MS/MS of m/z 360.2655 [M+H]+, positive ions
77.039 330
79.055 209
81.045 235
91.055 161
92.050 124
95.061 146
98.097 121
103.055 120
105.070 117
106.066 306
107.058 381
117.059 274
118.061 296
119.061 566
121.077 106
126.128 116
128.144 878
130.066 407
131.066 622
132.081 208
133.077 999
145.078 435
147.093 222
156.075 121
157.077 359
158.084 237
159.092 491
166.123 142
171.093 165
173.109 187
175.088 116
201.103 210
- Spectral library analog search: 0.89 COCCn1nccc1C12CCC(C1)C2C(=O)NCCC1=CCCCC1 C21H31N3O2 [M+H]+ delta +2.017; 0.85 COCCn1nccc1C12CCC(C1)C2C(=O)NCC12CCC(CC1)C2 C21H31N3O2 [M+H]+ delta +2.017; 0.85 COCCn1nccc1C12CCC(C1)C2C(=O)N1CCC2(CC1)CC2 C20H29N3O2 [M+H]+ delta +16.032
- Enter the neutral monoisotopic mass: 359.2573
- What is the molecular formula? C21H33N3O2
- Interpreted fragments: 133.077 C8H9N2+, 128.144 C8H18N+, 119.061 C7H7N2+
- Which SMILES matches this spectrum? CCC1(CC)CCN(C(=O)C2C3CCC2(c2ccnn2CCOC)C3)C1
- MS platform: Bruker timsTOF Pro 2
- Collision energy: 60 eV
- Collision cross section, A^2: 193.0
